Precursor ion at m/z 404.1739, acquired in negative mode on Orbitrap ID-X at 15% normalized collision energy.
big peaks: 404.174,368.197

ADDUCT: [M+Cl]-
NEUTRAL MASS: 369.2052
FORMULA: C21H27N3O3
SMILES: CCc1cccc2c(CC(=O)N3CCC4(CC3)NC(=O)C(CC)O4)c[nH]c12
